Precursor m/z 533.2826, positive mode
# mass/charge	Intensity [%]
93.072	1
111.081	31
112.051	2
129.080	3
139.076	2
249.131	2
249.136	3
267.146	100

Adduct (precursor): [2M+H]+. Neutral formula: C12H18N4O3. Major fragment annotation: 267.146 C12H19N4O3+, 249.136 C12H17N4O2+, 111.081 C7H11O+. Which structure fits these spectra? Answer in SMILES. CC1(C(=O)NCCc2n[nH]c(=O)[nH]2)CC2CCC1O2. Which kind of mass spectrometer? Bruker timsTOF Pro 2. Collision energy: stepped 20/40/60 eV. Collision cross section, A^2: 220.2.
